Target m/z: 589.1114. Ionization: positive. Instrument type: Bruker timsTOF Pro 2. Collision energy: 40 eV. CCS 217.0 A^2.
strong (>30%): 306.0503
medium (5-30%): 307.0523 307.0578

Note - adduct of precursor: [2M+Na]+. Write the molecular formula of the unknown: C13H14ClNO4.
